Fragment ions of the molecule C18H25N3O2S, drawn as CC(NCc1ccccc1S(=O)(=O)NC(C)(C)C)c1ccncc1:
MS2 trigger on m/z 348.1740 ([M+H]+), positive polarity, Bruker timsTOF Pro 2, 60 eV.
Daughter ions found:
- 170.028 2% [C7H8NO2S+]
- 153.001 3% [C7H5O2S+]
- 152.017 5% [C7H6NOS+]
- 134.007 82% [C7H4NS+]
- 125.006 12% [C6H5OS+]
- 109.012 21% [C6H5S+]
- 106.996 3% [C6H3S+]
- 106.066 100% [C7H8N+]
- 104.051 3% [C7H6N+]
- 97.012 6% [C5H5S+]
- 94.066 3% [C6H8N+]
- 91.055 4% [C7H7+]
- 90.035 8% [C6H4N+]
- 80.051 8% [C5H6N+]
- 79.055 6% [C6H7+]
- 78.035 9% [C5H4N+]
- 77.040 12% [C6H5+]
